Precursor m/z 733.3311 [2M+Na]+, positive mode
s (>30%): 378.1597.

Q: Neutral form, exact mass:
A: 355.1696
Q: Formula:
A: C20H22FN3O2
Q: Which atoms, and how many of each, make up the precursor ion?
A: C40H44F2N6NaO4+
Q: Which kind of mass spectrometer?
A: Bruker timsTOF Pro 2
Q: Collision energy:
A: stepped 20/40/60 eV
Q: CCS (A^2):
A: 280.3
